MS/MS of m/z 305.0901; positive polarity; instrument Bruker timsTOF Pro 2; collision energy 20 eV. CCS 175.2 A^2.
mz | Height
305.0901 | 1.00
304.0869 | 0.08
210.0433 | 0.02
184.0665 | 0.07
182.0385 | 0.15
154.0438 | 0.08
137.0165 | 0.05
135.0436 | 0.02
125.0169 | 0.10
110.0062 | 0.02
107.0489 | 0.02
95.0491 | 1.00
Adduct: [M+Na]+
Formula: C16H14N2O3
Fragments: 304.0869 C16H13N2NaO3+, 95.0491 C6H7O+
Smiles: C(Oc1ccccc1C#N)C(=O)Nc1ccc(OC)cc1
